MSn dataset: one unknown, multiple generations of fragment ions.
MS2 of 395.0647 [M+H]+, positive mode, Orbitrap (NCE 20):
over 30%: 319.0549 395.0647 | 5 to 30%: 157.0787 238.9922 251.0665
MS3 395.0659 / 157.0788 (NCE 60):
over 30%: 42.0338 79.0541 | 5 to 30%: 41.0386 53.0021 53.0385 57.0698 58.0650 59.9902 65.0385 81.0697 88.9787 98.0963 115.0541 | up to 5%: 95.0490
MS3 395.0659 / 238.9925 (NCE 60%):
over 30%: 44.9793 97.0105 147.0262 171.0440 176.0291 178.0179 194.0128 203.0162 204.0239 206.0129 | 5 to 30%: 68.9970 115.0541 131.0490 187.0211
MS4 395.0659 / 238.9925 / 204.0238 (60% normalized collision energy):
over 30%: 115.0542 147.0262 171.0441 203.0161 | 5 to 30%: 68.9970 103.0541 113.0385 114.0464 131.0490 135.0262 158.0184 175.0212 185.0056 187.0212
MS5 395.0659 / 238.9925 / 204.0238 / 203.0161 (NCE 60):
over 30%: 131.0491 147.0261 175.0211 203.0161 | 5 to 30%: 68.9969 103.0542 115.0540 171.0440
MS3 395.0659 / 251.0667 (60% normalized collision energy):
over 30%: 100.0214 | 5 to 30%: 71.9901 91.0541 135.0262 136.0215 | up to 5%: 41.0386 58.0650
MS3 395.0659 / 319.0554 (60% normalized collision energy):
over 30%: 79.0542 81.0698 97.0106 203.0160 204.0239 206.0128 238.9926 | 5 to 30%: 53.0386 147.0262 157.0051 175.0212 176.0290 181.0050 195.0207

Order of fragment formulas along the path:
C18H20ClN2O2S2+, minus C11H7ClO2S gives C7H13N2S+
C18H20ClN2O2S2+, minus C7H12N2S gives C11H8ClO2S+, minus Cl gives C11H8O2S+, minus H gives C11H7O2S+
C18H20ClN2O2S2+, minus C6H5ClO2 gives C12H15N2S2+
C18H20ClN2O2S2+, minus CH4N2S gives C17H16ClO2S+
Which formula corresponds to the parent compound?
C18H19ClN2O2S2
Resolved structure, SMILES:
CC1(C)CC2(CC(c3cccs3)c3cc(Cl)c(O)cc3O2)NC(=S)N1
